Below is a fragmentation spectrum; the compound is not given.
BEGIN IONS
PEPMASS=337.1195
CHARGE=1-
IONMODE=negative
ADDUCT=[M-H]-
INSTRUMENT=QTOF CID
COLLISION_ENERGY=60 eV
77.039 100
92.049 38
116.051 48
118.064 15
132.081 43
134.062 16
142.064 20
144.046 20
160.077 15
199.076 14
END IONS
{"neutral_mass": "338.1267", "precursor_ion": "C19H17N2O4-", "fragments": "144.046 C9H6NO-, 134.062 C8H8NO-, 132.081 C9H10N-, 116.051 C8H6N-, 77.039 C6H5-", "formula": "C19H18N2O4", "rdbe": "12", "groups": "carboxylic acid, amide, lactam, benzene ring", "smiles": "CN(C(=O)c1cccc(C(=O)O)c1)C1CCN(c2ccccc2)C1=O"}
